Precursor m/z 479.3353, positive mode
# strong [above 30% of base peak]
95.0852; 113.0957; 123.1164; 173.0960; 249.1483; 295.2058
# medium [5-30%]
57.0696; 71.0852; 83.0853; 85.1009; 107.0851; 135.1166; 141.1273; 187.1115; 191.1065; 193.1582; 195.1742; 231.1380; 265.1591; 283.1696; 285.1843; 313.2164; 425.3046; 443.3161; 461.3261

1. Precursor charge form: [M+H]+
2. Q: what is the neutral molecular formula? C28H46O6
3. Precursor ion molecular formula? C28H47O6+
4. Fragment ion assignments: 249.1483 C15H21O3+; 173.0960 C12H13O+; 123.1164 C9H15+; 113.0957 C7H13O+; 95.0852 C7H11+
5. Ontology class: Bile acids, alcohols and derivatives
6. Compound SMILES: CC(C)C(C)CC(O)C(C)(O)C1CCC2(O)C3=CC(=O)C4CC(O)C(O)CC4(C)C3CCC12C
7. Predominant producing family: Polyporaceae
8. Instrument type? Orbitrap ID-X
9. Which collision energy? NCE 30%
